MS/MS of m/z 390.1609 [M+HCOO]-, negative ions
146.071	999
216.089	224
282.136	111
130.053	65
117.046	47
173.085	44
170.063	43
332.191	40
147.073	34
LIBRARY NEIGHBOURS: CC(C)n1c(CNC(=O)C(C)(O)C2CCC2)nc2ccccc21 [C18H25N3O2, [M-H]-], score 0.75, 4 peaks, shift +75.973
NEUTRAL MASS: 345.1623
FORMULA: C17H23N5OS
SMILES: C1(SCC)CCC(NC(=O)NCc2cccc(-n3cncn3)c2)C1
INSTRUMENT: Bruker timsTOF Pro 2
COLLISION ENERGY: 40 eV
CCS: 194.2
